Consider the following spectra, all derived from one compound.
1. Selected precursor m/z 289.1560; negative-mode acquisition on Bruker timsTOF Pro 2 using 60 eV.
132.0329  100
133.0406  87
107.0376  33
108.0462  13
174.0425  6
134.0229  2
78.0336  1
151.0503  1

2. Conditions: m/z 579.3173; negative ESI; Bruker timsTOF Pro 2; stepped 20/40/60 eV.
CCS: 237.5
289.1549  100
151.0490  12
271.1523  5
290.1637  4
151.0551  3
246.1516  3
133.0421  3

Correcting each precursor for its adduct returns 290.1633 from 289.1560 as [M-H]-, 290.1623 from 579.3173 as [2M-H]-.
Formula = C16H22N2O3
Fragments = from the [M-H]- precursor, 174.0425 C9H6N2O2-; 133.0406 C7H5N2O-; 132.0329 C7H4N2O-; 108.0462 C6H6NO-; 107.0376 C6H5NO-
Smiles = CC1CCCCC1CC(=O)Nc1ccc(O)cc1C(N)=O
